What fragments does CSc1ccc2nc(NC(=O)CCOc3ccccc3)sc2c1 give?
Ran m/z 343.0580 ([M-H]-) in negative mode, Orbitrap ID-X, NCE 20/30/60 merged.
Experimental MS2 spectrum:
major (over 30%) at m/z 93.0336.
moderate (5 to 30%) at m/z 233.9908,249.0142,343.0556.
minor (up to 5%) at m/z 178.9729,179.9807,195.0040.
